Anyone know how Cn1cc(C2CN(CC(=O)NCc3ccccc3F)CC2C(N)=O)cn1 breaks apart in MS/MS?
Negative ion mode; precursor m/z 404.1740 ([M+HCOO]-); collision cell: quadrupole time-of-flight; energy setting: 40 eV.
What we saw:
m/z|Abund|ion
119.0611|13|C7H7N2-
131.0372|57|
132.0452|74|C8H6NO-
133.0405|100|C7H5N2O-
134.0609|19|C8H8NO-
144.0449|7|C9H6NO-
146.0621|11|
146.0723|6|C8H8N3-
147.0565|17|C8H7N2O-
164.0827|31|C8H10N3O-
173.0734|4|
176.0831|9|C9H10N3O-
181.0789|19|C9H10FN2O-
188.0841|5|
193.0801|18|C10H10FN2O-
193.1083|5|C9H13N4O-
232.1201|17|C11H14N5O-
311.1520|6|
341.1411|5|C18H18FN4O2-
358.1687|6|C18H21FN5O2-
CCS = 194.5
